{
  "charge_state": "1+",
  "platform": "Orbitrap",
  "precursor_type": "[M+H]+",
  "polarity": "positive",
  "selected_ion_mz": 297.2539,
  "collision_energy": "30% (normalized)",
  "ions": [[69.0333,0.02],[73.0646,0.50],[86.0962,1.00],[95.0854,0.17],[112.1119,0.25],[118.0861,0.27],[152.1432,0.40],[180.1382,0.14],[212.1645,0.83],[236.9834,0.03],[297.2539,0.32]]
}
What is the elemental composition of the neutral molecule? C17H32N2O2. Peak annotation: 212.1645 C12H22NO2+, 152.1432 C10H18N+, 118.0861 C5H12NO2+, 86.0962 C5H12N+, 73.0646 C4H9O+. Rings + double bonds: 3. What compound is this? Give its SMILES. COC(C)(C)C(=O)NCC1(N2CCCCC2)CCCCC1.
